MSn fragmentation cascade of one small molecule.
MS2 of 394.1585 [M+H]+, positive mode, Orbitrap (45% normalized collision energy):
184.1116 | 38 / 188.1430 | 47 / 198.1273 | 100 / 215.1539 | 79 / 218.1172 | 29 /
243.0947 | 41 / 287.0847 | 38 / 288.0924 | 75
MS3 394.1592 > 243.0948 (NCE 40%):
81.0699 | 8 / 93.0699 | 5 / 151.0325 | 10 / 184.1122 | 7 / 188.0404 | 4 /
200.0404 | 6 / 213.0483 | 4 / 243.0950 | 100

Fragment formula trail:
C22H24N3O2S+ -(C8H9NO2)-> C14H15N2S+
- Chemical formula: C22H23N3O2S
- Deduced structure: Cc1cccc(NC2=NC(=S)N(c3cccc(C(=O)O)c3)C23CCCCC3)c1
- Compound: 3-{4-[(3-methylphenyl)imino]-2-thioxo-1,3-diazaspiro[4.5]dec-1-yl}benzoic acid
